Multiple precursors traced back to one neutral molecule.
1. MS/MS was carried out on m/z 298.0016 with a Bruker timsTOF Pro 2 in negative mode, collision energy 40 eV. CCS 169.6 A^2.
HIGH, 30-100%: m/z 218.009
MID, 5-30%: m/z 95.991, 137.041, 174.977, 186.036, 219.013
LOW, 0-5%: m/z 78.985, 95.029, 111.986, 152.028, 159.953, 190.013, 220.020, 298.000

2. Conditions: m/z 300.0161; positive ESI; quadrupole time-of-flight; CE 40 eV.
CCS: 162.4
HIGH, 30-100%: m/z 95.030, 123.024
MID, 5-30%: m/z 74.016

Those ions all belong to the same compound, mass 299.0089 from 298.0016 as [M-H]-; 299.0088 from 300.0161 as [M+H]+.
{"formula": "C12H10FNO3S2", "fragments": "from the [M+H]+ precursor, 123.024 C7H4FO+, 95.030 C6H4F+", "smiles": "CS(=O)(=O)c1ccsc1NC(=O)c1cccc(F)c1"}
